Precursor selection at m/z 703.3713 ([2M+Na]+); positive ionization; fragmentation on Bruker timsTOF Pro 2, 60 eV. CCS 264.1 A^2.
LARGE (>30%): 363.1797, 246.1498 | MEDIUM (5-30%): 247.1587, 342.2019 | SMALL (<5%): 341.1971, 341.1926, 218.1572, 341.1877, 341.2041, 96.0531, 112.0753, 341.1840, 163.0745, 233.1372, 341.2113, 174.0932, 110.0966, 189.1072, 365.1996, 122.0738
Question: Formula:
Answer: C19H24N4O2
Question: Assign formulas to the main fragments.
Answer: 363.1797 C19H24N4NaO2+; 246.1498 C15H20NO2+
Question: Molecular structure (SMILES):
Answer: O=C(Nc1ncccn1)C1CCN(CCOc2ccc(C)cc2)CC1
